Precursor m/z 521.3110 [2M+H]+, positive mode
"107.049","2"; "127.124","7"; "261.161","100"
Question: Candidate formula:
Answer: C15H20N2O2
Question: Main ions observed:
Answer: 261.161 C15H21N2O2+; 127.124 C7H15N2+
Question: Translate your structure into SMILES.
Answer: O=C(Cc1cccc(O)c1)N1CCC2(CCNC2)C1
Question: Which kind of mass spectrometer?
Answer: Bruker timsTOF Pro 2
Question: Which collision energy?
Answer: 20/40/60 eV combined
Question: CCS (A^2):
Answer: 216.8
